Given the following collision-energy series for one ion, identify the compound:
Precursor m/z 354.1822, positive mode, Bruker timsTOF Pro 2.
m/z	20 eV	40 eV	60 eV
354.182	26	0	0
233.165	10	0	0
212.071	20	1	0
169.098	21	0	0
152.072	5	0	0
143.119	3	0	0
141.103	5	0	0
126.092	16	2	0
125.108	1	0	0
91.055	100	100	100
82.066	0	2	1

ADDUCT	[M+H]+
FRAGMENTS	212.071 C13H10NO2+, 169.098 C8H13N2O2+, 126.092 C7H12NO+, 91.055 C7H7+
FORMULA	C20H23N3O3
SMILES	NC(=O)CC1CCN(C(=O)c2ccc(OCc3ccccc3)nc2)CC1
